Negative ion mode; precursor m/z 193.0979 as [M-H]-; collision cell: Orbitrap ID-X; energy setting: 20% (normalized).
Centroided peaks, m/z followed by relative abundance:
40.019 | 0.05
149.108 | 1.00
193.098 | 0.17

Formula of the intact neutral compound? C10H14N2O2. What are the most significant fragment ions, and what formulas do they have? 149.108 C9H13N2-. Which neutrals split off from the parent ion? CO2 (carbon dioxide) to 149.108. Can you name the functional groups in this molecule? carboxylic acid; pyrazole. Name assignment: 3-cyclohexyl-1H-pyrazole-5-carboxylic acid. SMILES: O=C(O)c1cc(C2CCCCC2)[nH]n1.
